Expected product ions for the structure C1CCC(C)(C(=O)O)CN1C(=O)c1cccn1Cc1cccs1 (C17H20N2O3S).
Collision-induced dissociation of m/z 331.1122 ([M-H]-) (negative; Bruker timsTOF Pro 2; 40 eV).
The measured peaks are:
>30%: 194.1009
5-30%: 82.9954, 162.0385, 191.1218, 205.0447
